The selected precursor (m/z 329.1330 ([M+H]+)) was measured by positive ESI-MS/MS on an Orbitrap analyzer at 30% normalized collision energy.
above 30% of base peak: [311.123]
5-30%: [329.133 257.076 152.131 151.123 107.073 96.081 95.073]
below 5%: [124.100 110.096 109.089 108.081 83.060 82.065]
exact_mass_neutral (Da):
328.1257
What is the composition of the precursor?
C15H22FN2O3S+
What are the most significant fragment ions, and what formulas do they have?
311.123 C15H20FN2O2S+; 151.123 C9H15N2+; 107.073 C7H9N+; 96.081 C6H10N+; 95.073 C6H9N+
NEUTRAL_LOSSES:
H2O (water) to 311.123
Elemental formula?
C15H21FN2O3S
Detected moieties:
alcohol, tertiary amine, sulfonamide, benzene ring, piperazine, aryl fluoride
SMILES:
O=S(=O)(c1cccc(F)c1)N1CCN(CC(O)C2CC2)CC1
